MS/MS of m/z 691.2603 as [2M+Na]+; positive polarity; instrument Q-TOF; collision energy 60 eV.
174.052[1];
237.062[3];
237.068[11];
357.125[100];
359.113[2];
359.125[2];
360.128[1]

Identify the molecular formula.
C17H22N2O3S
Deduced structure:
O=C(NC1CCCc2occc21)C1CSCN1C(=O)C1CCC1
